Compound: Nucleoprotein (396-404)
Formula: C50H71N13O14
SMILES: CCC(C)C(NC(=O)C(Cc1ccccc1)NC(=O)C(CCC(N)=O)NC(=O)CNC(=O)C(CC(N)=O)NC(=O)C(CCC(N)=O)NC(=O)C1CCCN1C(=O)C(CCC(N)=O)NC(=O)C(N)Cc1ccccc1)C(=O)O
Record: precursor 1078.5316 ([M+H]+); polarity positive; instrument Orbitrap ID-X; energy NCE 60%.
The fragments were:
# intense (above 30% of base peak)
70.065 [C4H8N+]; 120.081 [C8H10N+]; 84.044
# moderate (5-30%)
115.086; 101.071; 103.054 [C8H7+]; 83.060; 186.091
